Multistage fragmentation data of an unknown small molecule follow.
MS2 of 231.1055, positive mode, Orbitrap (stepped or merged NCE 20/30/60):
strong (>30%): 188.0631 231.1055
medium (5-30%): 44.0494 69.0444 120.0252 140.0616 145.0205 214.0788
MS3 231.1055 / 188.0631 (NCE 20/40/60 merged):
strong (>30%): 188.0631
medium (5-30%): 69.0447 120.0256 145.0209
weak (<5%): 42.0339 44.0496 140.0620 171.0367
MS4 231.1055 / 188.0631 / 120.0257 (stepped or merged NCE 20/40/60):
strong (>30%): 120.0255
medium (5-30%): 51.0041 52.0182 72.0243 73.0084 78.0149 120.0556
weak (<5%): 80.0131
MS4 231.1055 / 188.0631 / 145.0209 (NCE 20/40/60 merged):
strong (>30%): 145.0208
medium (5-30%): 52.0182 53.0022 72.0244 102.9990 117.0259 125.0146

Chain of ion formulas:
C9H13F2N4O+, minus C2H5N gives C7H8F2N3O+, minus C2H5N gives C5H3F2N2O+
1. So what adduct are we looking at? [M+H]+
2. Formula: C9H12F2N4O
3. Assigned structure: FC(F)c1cc(=O)nc(N2CCNCC2)[nH]1
